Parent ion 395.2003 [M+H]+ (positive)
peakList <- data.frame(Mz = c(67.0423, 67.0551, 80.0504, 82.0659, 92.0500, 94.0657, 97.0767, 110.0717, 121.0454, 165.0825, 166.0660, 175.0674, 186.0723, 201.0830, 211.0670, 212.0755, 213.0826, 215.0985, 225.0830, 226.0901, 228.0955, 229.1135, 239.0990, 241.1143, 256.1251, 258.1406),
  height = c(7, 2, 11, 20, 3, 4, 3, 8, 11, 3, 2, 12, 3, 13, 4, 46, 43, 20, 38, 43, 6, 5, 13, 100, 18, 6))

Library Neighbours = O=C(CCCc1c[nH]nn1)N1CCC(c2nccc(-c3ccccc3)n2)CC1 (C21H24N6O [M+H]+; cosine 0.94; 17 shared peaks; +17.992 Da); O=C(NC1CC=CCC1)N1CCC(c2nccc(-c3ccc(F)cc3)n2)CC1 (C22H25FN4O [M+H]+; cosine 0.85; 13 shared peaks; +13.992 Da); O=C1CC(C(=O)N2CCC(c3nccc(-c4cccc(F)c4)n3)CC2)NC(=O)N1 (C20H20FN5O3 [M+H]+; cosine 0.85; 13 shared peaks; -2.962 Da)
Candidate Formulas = C15H31ClN6O2S (+3.2 ppm), C21H23FN6O (+3.3 ppm), C25H27FO3 (-3.6 ppm), C11H29F2N6O5P (+6.4 ppm); 87 CHNOPSFCl formulas within 10 ppm
Formula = C21H23FN6O
Fragments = 241.1143 C15H14FN2+, 226.0901 C14H11FN2+, 225.0830 C14H10FN2+, 213.0826 C13H10FN2+, 212.0755 C13H9FN2+
Groups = amide; benzene ring; piperidine; pyrimidine; aryl fluoride
Smiles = O=C(CCCc1c[nH]nn1)N1CCC(c2nccc(-c3ccc(F)cc3)n2)CC1
Name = 1-{4-[4-(4-fluorophenyl)pyrimidin-2-yl]piperidin-1-yl}-4-(1H-1,2,3-triazol-4-yl)butan-1-one
Instrument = Bruker timsTOF Pro 2
Collision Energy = 60 eV
Ccs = 199.1
